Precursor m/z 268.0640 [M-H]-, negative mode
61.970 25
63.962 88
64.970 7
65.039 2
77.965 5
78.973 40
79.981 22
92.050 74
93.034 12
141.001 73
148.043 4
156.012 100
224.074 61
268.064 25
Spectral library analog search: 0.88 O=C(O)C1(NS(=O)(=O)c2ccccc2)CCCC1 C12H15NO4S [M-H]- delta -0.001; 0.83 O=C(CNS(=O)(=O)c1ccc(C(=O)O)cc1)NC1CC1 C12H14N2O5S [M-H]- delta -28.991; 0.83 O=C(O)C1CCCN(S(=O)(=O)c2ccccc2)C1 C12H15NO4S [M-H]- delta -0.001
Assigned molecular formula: C12H15NO4S
Structure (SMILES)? O=C(O)C1CCN(S(=O)(=O)c2ccccc2)CC1
Instrument: Orbitrap ID-X, MSn scans merged into one pseudo-MS2
CE: NCE 20/30/40/60 merged
